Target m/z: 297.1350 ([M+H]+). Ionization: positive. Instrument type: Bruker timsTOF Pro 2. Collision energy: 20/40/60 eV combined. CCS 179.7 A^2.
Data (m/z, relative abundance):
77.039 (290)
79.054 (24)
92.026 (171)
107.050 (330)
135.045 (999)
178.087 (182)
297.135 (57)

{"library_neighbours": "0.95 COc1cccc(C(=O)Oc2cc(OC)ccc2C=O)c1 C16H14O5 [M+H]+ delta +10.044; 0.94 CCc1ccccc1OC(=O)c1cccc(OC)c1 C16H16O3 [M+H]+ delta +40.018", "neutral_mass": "296.1273", "formula": "C16H16N4O2", "groups": "amide; methoxy; nitrile; benzene ring; pyridine", "smiles": "COc1cccc(C(=O)NCCNc2ccc(C#N)nc2)c1", "name": "N-{2-[(6-cyanopyridin-3-yl)amino]ethyl}-3-methoxybenzamide"}
